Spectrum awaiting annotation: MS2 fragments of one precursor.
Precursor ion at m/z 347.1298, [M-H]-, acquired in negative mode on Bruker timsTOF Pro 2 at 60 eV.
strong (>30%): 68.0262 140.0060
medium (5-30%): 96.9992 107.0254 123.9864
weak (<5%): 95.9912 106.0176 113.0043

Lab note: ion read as [M-H]-, so M = 347.1298 + 1.0073 = 348.1371 Da.
Taking C15H20N6O2S from the 80 candidates at 10 ppm (+0.7 ppm error, RDBE 9).
Fragment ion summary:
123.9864 C5H2NOS-, loss of C10H17N5O
96.9992 C4H3NS-, loss of C11H16N5O2
68.0262 C2H2N3-, loss of C13H17N3O2S
Everything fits 2-(2-{2-[(1H-1,2,4-triazol-1-yl)methyl]pyrrolidin-1-yl}propanamido)thiophene-3-carboxamide, C15H20N6O2S, SMILES CC(C(=O)Nc1sccc1C(N)=O)N1CCCC1Cn1cncn1.
Other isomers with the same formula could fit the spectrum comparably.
